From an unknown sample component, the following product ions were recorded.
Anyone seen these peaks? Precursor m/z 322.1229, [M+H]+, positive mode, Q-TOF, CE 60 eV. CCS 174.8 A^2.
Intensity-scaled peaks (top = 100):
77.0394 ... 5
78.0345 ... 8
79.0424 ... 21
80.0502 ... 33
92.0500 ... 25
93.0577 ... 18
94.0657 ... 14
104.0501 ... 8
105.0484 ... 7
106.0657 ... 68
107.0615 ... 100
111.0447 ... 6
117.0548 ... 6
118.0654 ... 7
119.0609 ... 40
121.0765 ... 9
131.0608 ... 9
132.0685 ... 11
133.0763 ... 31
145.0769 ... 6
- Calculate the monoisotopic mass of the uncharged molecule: 321.1147
- Proposed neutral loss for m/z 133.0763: C7H11NO3S
- Which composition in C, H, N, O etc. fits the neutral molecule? C15H19N3O3S
- Structure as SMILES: Cc1cc(S(=O)(=O)N2CCNCC2c2cccnc2)c(C)o1
